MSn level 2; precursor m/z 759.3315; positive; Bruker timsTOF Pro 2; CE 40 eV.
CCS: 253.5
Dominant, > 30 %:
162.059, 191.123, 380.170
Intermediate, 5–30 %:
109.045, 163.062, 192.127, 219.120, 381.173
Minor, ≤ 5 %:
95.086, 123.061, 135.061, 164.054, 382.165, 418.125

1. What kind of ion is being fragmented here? [2M+H]+
2. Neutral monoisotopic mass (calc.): 379.1617
3. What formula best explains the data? C20H26FNO3S
4. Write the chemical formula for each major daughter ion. 191.123 C13H16F+; 162.059 C6H12NO2S+; 109.045 C7H6F+
5. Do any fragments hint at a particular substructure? 109.045 = fluorobenzyl
6. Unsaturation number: 8
7. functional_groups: amide, sulfone, benzene ring, pyrrolidine, aryl fluoride
8. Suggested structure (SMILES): O=C(N1CC2CCS(=O)(=O)C2C1)C1(Cc2cccc(F)c2)CCCCC1
